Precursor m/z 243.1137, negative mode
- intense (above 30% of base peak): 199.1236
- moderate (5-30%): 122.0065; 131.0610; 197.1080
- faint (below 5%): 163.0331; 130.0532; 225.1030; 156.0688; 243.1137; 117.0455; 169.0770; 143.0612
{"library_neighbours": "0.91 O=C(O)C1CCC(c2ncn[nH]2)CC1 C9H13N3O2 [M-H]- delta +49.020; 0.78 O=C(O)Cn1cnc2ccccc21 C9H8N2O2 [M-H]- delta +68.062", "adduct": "[M-H]-", "candidate_formulas": "C14H16N2O2 (-0.8 ppm), C6H18ClFN6O (-2.0 ppm), C9H17ClN6 (+2.7 ppm), C7H16N8S (-3.6 ppm), C9H19F3N2S (-4.6 ppm); 7 CHNOPSFCl formulas within 5 ppm", "formula": "C14H16N2O2", "neutral_losses": "CO2 (carbon dioxide) to 199.1236; CH2O2 (formic acid (or H2O + CO)) to 197.1080", "groups": "carboxylic acid; benzene ring; imidazole", "smiles": "C(=O)(O)C1CCCCC1c1nc2ccccc2[nH]1", "instrument": "Orbitrap ID-X", "collision_energy": "NCE 45"}
